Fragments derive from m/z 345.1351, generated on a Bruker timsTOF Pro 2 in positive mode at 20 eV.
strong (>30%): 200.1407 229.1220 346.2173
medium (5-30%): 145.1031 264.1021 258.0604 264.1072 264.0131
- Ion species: [M+Na]+
- Calculate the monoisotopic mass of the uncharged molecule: 322.1463
- Formulas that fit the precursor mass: C15H22N4O2S (-1.5 ppm), C9H21F3N4O5 (-1.6 ppm), C14H26O6S (+2.7 ppm), C7H18F4N8O2 (-9.3 ppm), C14H23FO7 (+9.6 ppm); 39 CHNOPSFCl formulas within 10 ppm
- Candidate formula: C15H22N4O2S
- Please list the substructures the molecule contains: sulfonamide, benzene ring
- Connectivity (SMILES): Cc1ccccc1C(NS(=O)(=O)c1cnnn1C)C(C)(C)C
